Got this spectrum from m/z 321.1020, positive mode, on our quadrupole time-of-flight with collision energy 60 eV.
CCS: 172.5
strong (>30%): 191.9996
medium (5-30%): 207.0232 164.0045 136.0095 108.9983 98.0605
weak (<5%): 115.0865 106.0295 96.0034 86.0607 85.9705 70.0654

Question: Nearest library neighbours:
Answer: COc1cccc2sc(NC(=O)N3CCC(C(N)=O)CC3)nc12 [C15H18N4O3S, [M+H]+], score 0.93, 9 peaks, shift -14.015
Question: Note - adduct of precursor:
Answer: [M+H]+
Question: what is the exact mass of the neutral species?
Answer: 320.0943
Question: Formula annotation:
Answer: C14H16N4O3S
Question: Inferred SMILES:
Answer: N(C(=O)N1CCC(C(N)=O)C1)c1nc2c(OC)cccc2s1
